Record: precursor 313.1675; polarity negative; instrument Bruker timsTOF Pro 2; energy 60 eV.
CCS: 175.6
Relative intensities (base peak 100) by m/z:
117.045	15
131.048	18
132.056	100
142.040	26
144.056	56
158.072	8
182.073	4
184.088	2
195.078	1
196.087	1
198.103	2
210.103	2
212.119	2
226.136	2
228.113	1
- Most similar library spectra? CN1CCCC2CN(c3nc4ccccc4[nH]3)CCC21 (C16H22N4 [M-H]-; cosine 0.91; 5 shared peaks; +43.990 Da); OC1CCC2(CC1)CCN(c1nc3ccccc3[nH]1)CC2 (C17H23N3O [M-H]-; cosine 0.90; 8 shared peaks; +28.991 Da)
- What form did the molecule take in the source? [M-H]-
- Neutral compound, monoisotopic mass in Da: 314.1743
- Elemental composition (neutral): C17H22N4O2
- Connectivity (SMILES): NC(=O)C1CCC(C2CCN(c3nc4ccccc4[nH]3)CC2)O1
